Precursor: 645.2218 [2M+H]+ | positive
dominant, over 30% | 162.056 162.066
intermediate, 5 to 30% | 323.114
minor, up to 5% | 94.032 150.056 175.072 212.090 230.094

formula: C17H14N4O3
fragments: 323.114 C17H15N4O3+; 162.066 C8H8N3O+; 162.056 C9H8NO2+
smiles: Cc1oc(-c2ccco2)nc1COc1cccc(-n2cncn2)c1
name: 1-(3-{[2-(furan-2-yl)-5-methyl-1,3-oxazol-4-yl]methoxy}phenyl)-1H-1,2,4-triazole
instrument: Bruker timsTOF Pro 2
collision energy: 60 eV
ccs: 236.1
